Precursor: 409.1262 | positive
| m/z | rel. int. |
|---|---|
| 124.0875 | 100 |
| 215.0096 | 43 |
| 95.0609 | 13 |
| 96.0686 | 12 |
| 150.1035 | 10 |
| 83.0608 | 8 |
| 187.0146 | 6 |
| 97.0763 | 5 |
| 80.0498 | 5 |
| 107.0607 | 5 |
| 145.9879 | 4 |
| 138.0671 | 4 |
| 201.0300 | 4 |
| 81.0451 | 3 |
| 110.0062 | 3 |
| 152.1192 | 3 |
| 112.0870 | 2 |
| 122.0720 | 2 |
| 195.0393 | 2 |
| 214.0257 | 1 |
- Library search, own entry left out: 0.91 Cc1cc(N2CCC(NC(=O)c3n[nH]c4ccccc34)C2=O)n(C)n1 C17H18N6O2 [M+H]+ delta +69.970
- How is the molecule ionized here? [M+H]+
- Identify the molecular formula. C17H18F2N6O2S
- What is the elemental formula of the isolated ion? C17H19F2N6O2S+
- Resolved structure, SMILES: Cc1cc(N2CCC(NC(=O)c3cc4c(C(F)F)nn(C)c4s3)C2=O)n(C)n1
- Instrument: Bruker timsTOF Pro 2
- CE: 60 eV
- CCS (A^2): 202.3
